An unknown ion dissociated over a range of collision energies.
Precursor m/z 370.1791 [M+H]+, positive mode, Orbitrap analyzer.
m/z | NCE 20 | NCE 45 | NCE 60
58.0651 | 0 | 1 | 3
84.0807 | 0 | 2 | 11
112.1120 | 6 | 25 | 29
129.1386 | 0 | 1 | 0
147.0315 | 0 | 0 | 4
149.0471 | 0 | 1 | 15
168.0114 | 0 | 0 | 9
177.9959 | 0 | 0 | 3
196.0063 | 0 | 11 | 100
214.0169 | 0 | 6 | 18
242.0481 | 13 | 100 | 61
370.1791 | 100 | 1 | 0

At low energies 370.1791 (C17H28N3O4S+) dominates the spectrum; 196.0063 (C8H6NO3S+) does so at high energies.
1. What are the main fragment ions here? 242.0481 C10H12NO4S+; 214.0169 C8H8NO4S+; 196.0063 C8H6NO3S+; 149.0471 C8H7NO2+; 112.1120 C7H14N+; 84.0807 C5H10N+
2. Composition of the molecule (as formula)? C17H27N3O4S
3. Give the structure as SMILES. CCN1CCCC1CNC(=O)c1cc(S(=O)(=O)CC)c(N)cc1OC
4. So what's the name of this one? amisulpride
